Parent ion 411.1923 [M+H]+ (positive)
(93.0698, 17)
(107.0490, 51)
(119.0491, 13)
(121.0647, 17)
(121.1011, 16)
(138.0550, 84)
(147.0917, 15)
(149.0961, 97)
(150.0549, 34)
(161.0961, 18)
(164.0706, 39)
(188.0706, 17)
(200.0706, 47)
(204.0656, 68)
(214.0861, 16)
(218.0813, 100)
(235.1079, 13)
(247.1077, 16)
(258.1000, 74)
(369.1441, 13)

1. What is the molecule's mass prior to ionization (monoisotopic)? 410.1842
2. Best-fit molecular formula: C23H26N2O5
3. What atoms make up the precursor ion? C23H27N2O5+
4. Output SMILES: CC(C)c1ccc(OCC(=O)NCC2CC(=O)N(c3ccc4c(c3)OCO4)C2)cc1
5. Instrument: Orbitrap ID-X
6. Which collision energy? NCE 45
